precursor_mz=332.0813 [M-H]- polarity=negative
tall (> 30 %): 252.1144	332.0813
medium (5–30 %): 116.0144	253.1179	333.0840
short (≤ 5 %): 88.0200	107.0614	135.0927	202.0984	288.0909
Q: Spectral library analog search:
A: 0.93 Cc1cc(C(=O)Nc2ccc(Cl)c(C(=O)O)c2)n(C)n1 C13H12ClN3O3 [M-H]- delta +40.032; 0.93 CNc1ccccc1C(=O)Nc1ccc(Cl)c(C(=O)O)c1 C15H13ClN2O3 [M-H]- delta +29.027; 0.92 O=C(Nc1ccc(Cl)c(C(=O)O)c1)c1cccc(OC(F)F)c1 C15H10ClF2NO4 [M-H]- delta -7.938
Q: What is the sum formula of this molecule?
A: C16H16ClN3O3
Q: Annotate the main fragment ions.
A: 288.0909 C15H15ClN3O-, 252.1144 C15H14N3O-, 116.0144 C7H2NO-
Q: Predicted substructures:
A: carboxylic acid, amide, benzene ring, pyrimidine, aryl chloride
Q: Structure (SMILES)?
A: Cc1ncc(C(=O)Nc2ccc(Cl)c(C(=O)O)c2)c(C(C)C)n1
Q: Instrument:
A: Bruker timsTOF Pro 2
Q: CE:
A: stepped 20/40/60 eV
Q: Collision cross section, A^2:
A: 181.2
